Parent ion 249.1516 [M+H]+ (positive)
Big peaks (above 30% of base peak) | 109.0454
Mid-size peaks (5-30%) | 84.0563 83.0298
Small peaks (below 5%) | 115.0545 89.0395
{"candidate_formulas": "C10H18F2N4O (-2.2 ppm), C13H17FN4 (+2.4 ppm), C12H22ClFN2 (-5.0 ppm), C12H21FO4 (+7.8 ppm); 6 CHNOPSFCl formulas within 10 ppm", "formula": "C13H17FN4", "precursor_ion": "C13H18FN4+", "fragments": "109.0454 C7H6F+, 84.0563 C3H6N3+", "smiles": "CC(Cc1ccccc1F)NCc1ncnn1C", "instrument": "Bruker timsTOF Pro 2", "collision_energy": "60 eV", "ccs": "153.6"}
